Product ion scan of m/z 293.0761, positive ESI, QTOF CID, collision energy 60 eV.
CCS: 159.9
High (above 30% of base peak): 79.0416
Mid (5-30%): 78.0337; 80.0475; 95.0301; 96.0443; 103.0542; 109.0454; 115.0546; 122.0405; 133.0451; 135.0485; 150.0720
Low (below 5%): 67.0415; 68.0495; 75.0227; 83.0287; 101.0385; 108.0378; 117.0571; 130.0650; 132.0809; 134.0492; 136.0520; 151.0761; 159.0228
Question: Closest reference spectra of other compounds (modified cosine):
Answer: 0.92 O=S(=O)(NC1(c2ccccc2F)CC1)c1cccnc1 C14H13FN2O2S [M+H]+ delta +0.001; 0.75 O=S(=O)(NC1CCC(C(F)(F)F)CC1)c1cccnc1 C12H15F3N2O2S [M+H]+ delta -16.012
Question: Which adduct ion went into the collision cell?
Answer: [M+H]+
Question: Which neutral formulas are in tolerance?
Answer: C14H13FN2O2S (+2.2 ppm), C14H8N6O2 (-7.0 ppm), C14H10F2N2O3 (+9.8 ppm); 54 CHNOPSFCl formulas within 10 ppm
Question: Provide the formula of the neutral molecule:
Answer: C14H13FN2O2S
Question: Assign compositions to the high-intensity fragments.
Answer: 150.0720 C9H9FN+; 133.0451 C9H6F+; 79.0416 C5H5N+
Question: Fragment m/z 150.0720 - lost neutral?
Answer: C5H5NO2S
Question: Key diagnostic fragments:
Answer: 109.0454 = fluorobenzyl
Question: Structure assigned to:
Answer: N-[1-(3-fluorophenyl)cyclopropyl]pyridine-3-sulfonamide
Question: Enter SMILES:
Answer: O=S(=O)(NC1(c2cccc(F)c2)CC1)c1cccnc1
